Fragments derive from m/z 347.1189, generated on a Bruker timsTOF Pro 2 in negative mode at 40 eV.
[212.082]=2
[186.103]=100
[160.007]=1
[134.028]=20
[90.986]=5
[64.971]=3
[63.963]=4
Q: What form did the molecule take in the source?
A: [M-H]-
Q: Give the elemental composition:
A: C16H20N4O3S
Q: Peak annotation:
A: 186.103 C11H12N3-; 134.028 C4H8NO2S-; 90.986 C2H3O2S-; 63.963 O2S-
Q: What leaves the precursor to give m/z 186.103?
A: C5H7NO3S
Q: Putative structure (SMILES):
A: Cc1ccc(-n2nc(NC(=O)N3CCS(=O)(=O)CC3)cc2C)cc1
